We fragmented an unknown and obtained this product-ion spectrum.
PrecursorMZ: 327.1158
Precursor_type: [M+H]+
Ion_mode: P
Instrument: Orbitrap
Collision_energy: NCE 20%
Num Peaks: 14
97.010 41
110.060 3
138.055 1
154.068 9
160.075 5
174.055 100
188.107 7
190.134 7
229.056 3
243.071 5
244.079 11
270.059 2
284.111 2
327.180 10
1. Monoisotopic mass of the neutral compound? 326.1089
2. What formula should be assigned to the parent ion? C18H19N2O2S+
3. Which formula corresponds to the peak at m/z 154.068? C8H12NS+
4. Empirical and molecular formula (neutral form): C18H18N2O2S
5. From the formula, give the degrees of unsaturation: 11
6. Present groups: amide, methoxy, benzene ring, indole, thiophene
7. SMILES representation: COc1ccc2cc(C(=O)N(Cc3ccsc3)C3CC3)[nH]c2c1
